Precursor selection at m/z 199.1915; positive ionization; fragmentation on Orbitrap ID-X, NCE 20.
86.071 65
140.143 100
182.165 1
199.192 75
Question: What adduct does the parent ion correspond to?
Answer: [M+H]+
Question: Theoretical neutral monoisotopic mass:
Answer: 198.1844
Question: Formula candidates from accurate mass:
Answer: C10H22N4 (-1.1 ppm)
Question: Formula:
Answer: C10H22N4
Question: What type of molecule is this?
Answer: Organic nitrogen compounds > Organonitrogen compounds > Guanidines
Question: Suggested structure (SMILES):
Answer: NC(N)=NCCN1CCCCCCC1
Question: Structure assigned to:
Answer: guanethidine sulfate
